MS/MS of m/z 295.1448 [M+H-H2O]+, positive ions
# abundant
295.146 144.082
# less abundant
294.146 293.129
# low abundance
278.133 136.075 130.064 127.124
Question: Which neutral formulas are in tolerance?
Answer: C18H20N2O3 (+2.2 ppm), C8H21FN8O2S (-3.6 ppm), C10H24N4O5S (+4.3 ppm), C12H21N6O2P (+5.5 ppm); 36 CHNOPSFCl formulas within 10 ppm
Question: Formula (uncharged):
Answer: C18H20N2O3
Question: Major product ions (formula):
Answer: 144.082 C10H10N+, 136.075 C8H10NO+, 130.064 C9H8N+
Question: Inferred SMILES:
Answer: c1cccc2c1CC(O)CN2CC(=O)Nc1cccc(OC)c1
Question: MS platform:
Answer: Bruker timsTOF Pro 2
Question: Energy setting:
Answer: 20 eV
Question: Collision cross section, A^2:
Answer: 168.8
